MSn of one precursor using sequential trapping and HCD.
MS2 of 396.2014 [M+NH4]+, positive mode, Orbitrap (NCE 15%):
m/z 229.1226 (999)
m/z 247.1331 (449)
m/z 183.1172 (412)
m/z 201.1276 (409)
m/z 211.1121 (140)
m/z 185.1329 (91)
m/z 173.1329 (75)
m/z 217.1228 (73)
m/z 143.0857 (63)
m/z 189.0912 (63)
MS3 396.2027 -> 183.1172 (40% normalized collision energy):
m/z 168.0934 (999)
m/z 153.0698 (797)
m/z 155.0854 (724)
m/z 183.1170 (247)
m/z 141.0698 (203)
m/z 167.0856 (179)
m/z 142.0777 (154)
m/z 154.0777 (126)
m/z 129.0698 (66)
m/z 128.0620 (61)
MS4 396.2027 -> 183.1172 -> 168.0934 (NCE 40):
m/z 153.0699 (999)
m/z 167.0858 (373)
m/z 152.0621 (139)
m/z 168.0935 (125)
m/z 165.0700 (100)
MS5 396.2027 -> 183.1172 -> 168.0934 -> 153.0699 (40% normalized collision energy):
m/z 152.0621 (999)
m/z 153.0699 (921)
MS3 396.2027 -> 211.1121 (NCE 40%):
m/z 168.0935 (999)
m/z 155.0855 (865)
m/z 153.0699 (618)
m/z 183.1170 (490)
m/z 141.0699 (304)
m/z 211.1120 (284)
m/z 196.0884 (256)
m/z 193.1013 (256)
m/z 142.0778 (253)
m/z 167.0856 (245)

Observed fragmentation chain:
C20H30NO7+ -(C6H15NO7)-> C14H15+ -(CH3)-> C13H12+ -(CH3)-> C12H9+
C20H30NO7+ -(C5H15NO6)-> C15H15O+
Formula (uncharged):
C20H26O7
Structure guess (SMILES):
C=C(C(=O)OC1CC(C)=CCCC(CO)=CC2OC(=O)C(=C)C21)C(O)CO
Compound:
cnicin
Organisms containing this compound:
Centaurea maculosa, Centaurea affinis, Rhaponticum australe, Centaurea sulphurea and 32 more
